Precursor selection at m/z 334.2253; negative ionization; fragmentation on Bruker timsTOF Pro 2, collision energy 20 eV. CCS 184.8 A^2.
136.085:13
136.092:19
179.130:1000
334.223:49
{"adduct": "[M-H]-", "formula": "C17H29N5O2", "fragments": "179.130 C9H15N4-", "rdbe": "6", "groups": "urea", "smiles": "CC(C)c1nnc2n1CCN(C(=O)NCC1CC(C)(C)CO1)C2C"}
